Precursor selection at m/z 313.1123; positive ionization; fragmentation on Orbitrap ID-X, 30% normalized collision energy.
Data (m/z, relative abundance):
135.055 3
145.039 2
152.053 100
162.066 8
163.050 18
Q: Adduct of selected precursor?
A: [M+H]+
Q: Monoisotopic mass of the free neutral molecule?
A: 312.1045
Q: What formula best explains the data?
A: C16H16N4OS
Q: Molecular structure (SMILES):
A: Cc1csc(C2CCCN2C(=O)c2ccc3cc[nH]c3n2)n1
